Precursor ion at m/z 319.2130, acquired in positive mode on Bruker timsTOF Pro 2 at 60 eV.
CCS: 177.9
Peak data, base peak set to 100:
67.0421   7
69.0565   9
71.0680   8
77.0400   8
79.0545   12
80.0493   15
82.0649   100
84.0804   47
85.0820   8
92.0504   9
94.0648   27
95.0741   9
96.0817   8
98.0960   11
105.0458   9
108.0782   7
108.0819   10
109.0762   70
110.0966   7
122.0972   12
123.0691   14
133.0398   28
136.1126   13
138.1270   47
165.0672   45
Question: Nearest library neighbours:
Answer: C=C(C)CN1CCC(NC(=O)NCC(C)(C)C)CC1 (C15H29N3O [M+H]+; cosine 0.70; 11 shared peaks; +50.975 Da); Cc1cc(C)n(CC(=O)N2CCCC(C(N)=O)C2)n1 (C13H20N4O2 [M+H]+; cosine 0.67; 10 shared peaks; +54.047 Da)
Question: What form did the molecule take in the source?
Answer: [M+H]+
Question: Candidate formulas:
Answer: C17H26N4O2 (+0.5 ppm), C14H27FN4O3 (-3.1 ppm), C12H27ClN8 (+3.2 ppm), C12H26F4N4O (+4.6 ppm), C13H22N10 (+8.9 ppm); 13 CHNOPSFCl formulas within 10 ppm
Question: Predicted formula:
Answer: C17H26N4O2
Question: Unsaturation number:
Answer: 7
Question: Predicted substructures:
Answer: methoxy; tertiary amine; urea; pyridine; piperidine
Question: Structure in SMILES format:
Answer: C=C(C)CN1CCC(NC(=O)NCc2ccnc(OC)c2)CC1
